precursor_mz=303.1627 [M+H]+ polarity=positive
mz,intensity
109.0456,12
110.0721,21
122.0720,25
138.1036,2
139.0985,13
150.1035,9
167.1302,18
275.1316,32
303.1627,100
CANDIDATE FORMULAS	C16H19FN4O (+3.8 ppm), C11H25F2N2O3P (-5.5 ppm), C12H25ClF2N2O2 (-6.1 ppm), C13H23FN4OS (-7.4 ppm); 23 CHNOPSFCl formulas within 10 ppm
FORMULA	C16H19FN4O
SMILES	c1(F)cccc(CC(=O)NCc2nnc(C3CCC3)n2C)c1
INSTRUMENT	Bruker timsTOF Pro 2
COLLISION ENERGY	stepped 20/40/60 eV
CCS	172.0
